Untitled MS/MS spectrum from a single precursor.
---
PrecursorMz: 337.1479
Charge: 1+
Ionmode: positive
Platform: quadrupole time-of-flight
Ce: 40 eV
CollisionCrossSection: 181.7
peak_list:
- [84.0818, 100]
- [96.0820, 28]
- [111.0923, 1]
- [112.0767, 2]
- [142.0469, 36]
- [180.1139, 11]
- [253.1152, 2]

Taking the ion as [M+H]+, the neutral mass is 337.1479 - 1.0073 = 336.1406 Da.
Of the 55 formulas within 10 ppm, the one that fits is C16H18F2N4O2 (+2.5 ppm, RDBE 9).
So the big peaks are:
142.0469 C7H6F2N+, loss of C9H13N3O2
96.0820 C6H10N+, loss of C10H9F2N3O2
84.0818 C5H10N+, loss of C11H9F2N3O2; tetrahydropyridinium (piperidine type)
These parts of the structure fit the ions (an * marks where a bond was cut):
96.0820 *CN1CCCCC1*
84.0818 *C1CCCCN1*
Conclusion: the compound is Cc1noc(CN2CCCCC2C(=O)Nc2cc(F)cc(F)c2)n1, formula C16H18F2N4O2.
